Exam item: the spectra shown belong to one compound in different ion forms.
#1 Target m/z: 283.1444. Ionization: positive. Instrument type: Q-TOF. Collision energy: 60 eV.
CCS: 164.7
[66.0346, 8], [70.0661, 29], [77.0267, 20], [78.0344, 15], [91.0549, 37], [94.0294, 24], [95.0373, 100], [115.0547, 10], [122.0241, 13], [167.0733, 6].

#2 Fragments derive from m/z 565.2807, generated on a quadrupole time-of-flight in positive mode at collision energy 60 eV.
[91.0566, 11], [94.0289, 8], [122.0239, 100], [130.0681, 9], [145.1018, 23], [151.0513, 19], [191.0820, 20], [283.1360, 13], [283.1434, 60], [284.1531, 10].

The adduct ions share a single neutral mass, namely 282.1371 from 283.1444 as [M+H]+, 282.1367 from 565.2807 as [2M+H]+.
- What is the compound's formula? C17H18N2O2
- Annotate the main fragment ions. from the [M+H]+ precursor, 95.0373 C5H5NO+, 94.0294 C5H4NO+, 91.0549 C7H7+, 77.0267 C5H3N+, 70.0661 C4H8N+
- Output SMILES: O=C(c1cc[nH]c(=O)c1)N1CCCC1Cc1ccccc1
